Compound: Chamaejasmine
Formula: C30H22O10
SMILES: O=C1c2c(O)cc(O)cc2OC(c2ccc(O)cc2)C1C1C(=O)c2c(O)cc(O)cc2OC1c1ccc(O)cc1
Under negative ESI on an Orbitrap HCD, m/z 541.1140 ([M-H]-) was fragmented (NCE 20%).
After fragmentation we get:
{"peak_list": [[125.024, 100, "C6H5O3-"], [151.003, 22, "C7H3O4-"], [309.038, 28, "C17H9O6-"], [415.080, 46, "C24H15O7-"], [541.112, 21, "C30H21O10-"]]}
